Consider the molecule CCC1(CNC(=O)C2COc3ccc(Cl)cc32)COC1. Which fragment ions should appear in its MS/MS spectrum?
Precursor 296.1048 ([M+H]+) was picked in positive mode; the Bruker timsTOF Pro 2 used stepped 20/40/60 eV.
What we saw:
81.070 (46, C6H9+), 89.039 (95, C7H5+), 98.097 (105, C6H12N+), 99.000 (41, C5H4Cl+), 99.080 (41, C6H11O+), 125.016 (999, C7H6Cl+), 153.011 (600, C8H6ClO+), 182.036 (48, C9H9ClNO+), 210.032 (50, C10H9ClNO2+), 296.105 (976, C15H19ClNO3+)
CCS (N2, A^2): 166.2
